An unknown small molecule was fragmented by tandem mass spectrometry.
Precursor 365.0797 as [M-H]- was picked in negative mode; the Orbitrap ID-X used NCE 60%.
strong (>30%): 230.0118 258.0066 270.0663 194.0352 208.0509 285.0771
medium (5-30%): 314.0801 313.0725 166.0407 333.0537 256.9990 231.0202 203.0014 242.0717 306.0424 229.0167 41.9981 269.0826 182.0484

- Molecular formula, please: C19H15ClN4O2
- Can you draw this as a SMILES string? COc1c(Cl)cc2c([nH]c3cnccc32)c1NC(=O)c1cccnc1C
